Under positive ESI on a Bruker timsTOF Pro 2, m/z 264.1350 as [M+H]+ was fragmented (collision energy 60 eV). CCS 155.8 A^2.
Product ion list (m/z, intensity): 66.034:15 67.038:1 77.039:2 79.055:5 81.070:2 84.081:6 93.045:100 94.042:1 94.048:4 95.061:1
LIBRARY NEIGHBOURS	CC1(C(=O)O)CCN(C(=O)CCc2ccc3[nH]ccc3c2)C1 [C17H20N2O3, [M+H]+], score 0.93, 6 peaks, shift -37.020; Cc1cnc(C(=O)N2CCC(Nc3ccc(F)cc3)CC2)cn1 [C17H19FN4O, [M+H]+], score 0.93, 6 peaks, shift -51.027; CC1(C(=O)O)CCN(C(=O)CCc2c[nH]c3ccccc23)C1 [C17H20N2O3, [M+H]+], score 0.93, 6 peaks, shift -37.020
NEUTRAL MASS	263.1270
FORMULA	C13H17N3O3
FRAGMENTS	93.045 C5H5N2+; 84.081 C5H10N+; 79.055 C6H7+; 66.034 C4H4N+
SMILES	Cc1nccnc1C(=O)N1CCCCC1CC(=O)O
NAME	2-[1-(3-methylpyrazine-2-carbonyl)piperidin-2-yl]acetic acid
